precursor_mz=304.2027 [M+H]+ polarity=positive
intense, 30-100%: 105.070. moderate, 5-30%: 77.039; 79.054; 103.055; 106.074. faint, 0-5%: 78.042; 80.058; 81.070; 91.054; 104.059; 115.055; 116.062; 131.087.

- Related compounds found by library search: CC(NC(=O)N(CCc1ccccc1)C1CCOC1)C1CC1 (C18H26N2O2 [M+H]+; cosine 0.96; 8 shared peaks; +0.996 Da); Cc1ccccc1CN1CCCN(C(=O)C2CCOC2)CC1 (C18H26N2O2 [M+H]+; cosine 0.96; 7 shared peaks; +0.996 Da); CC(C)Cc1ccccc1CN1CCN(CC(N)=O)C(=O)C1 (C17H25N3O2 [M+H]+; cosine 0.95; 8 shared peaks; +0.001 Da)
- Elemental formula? C17H25N3O2
- Parent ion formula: C17H26N3O2+
- What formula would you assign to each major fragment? 105.070 C8H9+; 103.055 C8H7+; 81.070 C6H9+; 79.054 C6H7+; 77.039 C6H5+
- Structure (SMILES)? Cc1cccc(C2(CNC(C)C(=O)NC(N)=O)CCCC2)c1
- Instrument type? Bruker timsTOF Pro 2
- Collision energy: 60 eV
- Collision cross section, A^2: 176.7
